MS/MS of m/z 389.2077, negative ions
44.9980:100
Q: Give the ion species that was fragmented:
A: [M+HCOO]-
Q: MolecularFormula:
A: C20H28N2O3
Q: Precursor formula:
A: C21H29N2O5-
Q: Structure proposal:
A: Cc1ccc(CN2C(=O)CCC2C(=O)N2CCCC2CC(C)O)cc1
Q: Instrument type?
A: Orbitrap ID-X
Q: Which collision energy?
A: NCE 15
